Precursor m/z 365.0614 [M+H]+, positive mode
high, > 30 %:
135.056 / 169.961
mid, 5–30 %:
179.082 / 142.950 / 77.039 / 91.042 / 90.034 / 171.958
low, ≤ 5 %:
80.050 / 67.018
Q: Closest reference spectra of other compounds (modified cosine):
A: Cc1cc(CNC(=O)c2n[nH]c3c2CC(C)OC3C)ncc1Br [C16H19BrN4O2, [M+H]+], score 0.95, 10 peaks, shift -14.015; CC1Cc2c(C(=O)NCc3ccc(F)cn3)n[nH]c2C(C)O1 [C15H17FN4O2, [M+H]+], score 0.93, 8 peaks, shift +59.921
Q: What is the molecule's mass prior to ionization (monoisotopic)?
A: 364.0535
Q: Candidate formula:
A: C15H17BrN4O2
Q: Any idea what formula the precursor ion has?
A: C15H18BrN4O2+
Q: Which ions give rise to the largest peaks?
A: 179.082 C9H11N2O2+, 169.961 C6H5BrN+, 135.056 C7H7N2O+
Q: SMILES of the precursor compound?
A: CC1Cc2c(C(=O)NCc3ccc(Br)cn3)n[nH]c2C(C)O1
Q: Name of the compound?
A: rac-(5R,7S)-N-[(5-bromopyridin-2-yl)methyl]-5,7-dimethyl-1H,4H,5H,7H-pyrano[3,4-c]pyrazole-3-carboxamide
Q: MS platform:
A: Bruker timsTOF Pro 2
Q: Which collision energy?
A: 60 eV
Q: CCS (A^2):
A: 181.2
